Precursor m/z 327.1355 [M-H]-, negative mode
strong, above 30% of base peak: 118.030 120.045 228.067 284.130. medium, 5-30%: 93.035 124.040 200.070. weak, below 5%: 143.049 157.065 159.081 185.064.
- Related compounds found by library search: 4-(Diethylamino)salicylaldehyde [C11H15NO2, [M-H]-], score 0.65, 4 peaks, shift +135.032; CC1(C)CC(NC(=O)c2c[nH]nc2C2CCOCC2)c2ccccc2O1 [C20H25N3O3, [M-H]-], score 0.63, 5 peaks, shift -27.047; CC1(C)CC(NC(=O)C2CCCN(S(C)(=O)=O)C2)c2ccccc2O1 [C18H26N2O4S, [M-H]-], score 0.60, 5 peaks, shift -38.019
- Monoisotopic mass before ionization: 328.1423
- Formula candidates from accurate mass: C18H20N2O4 (+1.4 ppm), C16H22F2N2OS (+2.1 ppm), C21H19F3 (-3.4 ppm), C13H29ClN2OS2 (+5.5 ppm); 49 CHNOPSFCl formulas within 10 ppm
- Formula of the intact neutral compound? C18H20N2O4
- Annotate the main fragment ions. 284.130 C17H18NO3-; 228.067 C13H10NO3-; 120.045 C7H6NO-; 118.030 C7H4NO-; 93.035 C6H5O-
- Identify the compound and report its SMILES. CC1(C)CC(NC(=O)c2ccoc2CC(N)=O)c2ccccc2O1
- Instrument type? Bruker timsTOF Pro 2
- Energy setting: stepped 20/40/60 eV
- Collision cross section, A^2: 182.5
